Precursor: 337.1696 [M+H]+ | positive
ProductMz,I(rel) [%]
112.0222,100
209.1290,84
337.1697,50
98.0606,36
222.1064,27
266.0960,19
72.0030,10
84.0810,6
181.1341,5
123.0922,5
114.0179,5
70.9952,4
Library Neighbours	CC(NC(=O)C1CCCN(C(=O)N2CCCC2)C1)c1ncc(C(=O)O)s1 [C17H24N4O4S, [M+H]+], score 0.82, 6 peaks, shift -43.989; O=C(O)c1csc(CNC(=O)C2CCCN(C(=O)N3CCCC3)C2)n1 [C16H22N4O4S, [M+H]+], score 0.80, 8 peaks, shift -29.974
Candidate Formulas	C16H24N4O2S (+1.0 ppm), C23H25Cl (-6.4 ppm), C19H26FO2P (-9.3 ppm), C13H25ClF4N2O (+9.4 ppm); 43 CHNOPSFCl formulas within 10 ppm
Formula	C16H24N4O2S
Fragments	266.0960 C12H16N3O2S+; 222.1064 C11H16N3S+; 209.1290 C11H17N2O2+; 181.1341 C10H17N2O+; 123.0922 C7H11N2+; 112.0222 C5H6NS+; 98.0606 C5H8NO+; 84.0810 C5H10N+
Rdbe	7
Smiles	Cc1csc(CNC(=O)C2CCCN(C(=O)N3CCCC3)C2)n1
Instrument	Bruker timsTOF Pro 2
Collision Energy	20/40/60 eV combined
Ccs	182.4
